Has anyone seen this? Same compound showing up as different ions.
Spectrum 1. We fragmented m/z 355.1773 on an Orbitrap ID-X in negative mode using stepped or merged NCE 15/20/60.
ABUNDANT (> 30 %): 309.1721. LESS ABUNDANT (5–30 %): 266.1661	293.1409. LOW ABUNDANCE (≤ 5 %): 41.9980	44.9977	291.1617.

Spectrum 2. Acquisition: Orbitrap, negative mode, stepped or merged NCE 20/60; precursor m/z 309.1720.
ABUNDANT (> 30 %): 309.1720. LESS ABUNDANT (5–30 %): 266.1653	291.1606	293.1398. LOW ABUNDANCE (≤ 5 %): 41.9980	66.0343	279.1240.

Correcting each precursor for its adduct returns 310.1791 from 355.1773 as [M+HCOO]-; 310.1793 from 309.1720 as [M-H]-.
- Identify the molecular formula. C18H22N4O
- Assigned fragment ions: from the [M+HCOO]- precursor, 309.1721 C18H21N4O-; 293.1409 C17H17N4O-; 291.1617 C18H19N4-; 266.1661 C17H20N3-
- Identify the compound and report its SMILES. CC(C)(C)c1cc(Nc2ccc(C(N)=O)cc2)nc(C2CC2)n1
